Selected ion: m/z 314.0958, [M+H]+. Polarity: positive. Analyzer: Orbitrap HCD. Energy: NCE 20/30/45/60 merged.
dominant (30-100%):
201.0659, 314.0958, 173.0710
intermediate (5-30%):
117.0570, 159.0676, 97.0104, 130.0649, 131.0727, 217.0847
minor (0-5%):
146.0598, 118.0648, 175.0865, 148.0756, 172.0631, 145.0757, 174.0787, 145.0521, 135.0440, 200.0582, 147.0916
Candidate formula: C16H15N3O2S
Identify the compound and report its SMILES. N(Cc1cccs1)C(=O)NCc1ccnc(-c2ccco2)c1
